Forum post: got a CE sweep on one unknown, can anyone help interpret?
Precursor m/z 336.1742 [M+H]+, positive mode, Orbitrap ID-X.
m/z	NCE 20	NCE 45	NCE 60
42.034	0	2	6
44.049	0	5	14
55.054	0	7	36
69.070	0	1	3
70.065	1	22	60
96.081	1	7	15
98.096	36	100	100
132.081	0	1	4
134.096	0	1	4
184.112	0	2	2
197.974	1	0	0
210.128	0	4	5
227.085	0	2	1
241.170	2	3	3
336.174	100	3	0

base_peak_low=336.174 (C17H26N3O2S+); base_peak_high=98.096 (C6H12N+)
Label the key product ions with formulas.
98.096 C6H12N+; 96.081 C6H10N+; 70.065 C4H8N+; 55.054 C4H7+; 44.049 C2H6N+
Provide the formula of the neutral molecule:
C17H25N3O2S
Assign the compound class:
Organoheterocyclic compounds > Indoles and derivatives > Indoles
Report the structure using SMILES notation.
CNS(=O)(=O)CCc1ccc2[nH]cc(C3CCN(C)CC3)c2c1
Compound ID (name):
naratriptan
